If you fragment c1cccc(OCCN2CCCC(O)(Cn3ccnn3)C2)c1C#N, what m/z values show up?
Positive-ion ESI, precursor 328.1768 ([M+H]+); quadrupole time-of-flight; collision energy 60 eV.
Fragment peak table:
80.0494 (210, C5H6N+), 82.0655 (289, C5H8N+), 83.0724 (410, C5H9N+), 84.0449 (170, C4H6NO+), 91.0561 (238, C7H7+), 92.0498 (224, C6H6N+), 93.0705 (148, C7H9+), 94.0656 (999, C6H8N+), 95.0737 (782, C6H9N+), 96.0820 (365, C6H10N+), 108.0809 (675, C7H10N+), 109.0861 (390), 110.0976 (877, C7H12N+), 118.0656 (247, C8H8N+), 119.0373 (182, C5H3N4+), 119.0493 (172, C8H7O+), 120.0441 (402, C7H6NO+), 122.0978 (685, C8H12N+), 146.0596 (553, C9H8NO+), 243.1500 (184, C15H19N2O+)
CCS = 174.1
